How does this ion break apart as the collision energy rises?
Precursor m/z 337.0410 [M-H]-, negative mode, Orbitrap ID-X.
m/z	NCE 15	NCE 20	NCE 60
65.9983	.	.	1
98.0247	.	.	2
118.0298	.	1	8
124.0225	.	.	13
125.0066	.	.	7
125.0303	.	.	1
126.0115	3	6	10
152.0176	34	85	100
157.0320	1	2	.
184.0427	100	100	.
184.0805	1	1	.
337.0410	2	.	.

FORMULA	C15H15ClN2O3S
SMILES	COC(=O)c1c(NC(=O)Nc2cccc(Cl)c2)sc(C)c1C
